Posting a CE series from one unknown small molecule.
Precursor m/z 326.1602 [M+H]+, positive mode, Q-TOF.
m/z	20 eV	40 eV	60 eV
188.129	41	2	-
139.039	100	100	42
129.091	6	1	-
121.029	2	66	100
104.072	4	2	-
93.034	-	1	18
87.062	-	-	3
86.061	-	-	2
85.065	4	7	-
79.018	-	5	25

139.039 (C7H7O3+) is most intense at low collision energy but is overtaken by 121.029 (C7H5O2+) at high collision energy.
FRAGMENTS	188.129 C9H18NO3+; 139.039 C7H7O3+; 121.029 C7H5O2+; 93.034 C6H5O+; 79.018 C5H3O+
FORMULA	C16H23NO6
SMILES	Cc1oc(CN(C)C(=O)C(C)OCC2CCCO2)cc1C(=O)O
